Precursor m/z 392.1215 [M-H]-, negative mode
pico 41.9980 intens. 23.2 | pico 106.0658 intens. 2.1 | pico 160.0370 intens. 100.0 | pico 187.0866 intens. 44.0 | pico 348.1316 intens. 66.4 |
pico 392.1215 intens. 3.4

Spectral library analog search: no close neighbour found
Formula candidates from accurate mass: C15H25FN3O4PS (+0.1 ppm), C15H22F6NO2P (-1.2 ppm), C19H18F3N3O3 (-3.2 ppm), C10H21F2N5O9 (-5.0 ppm); 73 CHNOPSFCl formulas within 5 ppm
State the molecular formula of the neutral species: C19H18F3N3O3
Which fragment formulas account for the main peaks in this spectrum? 348.1316 C18H17F3N3O-, 187.0866 C11H11N2O-, 160.0370 C7H5F3N-
Neutral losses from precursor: CO2 (carbon dioxide) to 348.1316
Which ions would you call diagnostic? 41.9980 = cyanate
Elucidated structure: C(NC(=O)Nc1ccccc1C(F)(F)F)C1CN(c2ccc(C)cc2)C(=O)O1
Instrument: Orbitrap ID-X
Energy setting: NCE 15%
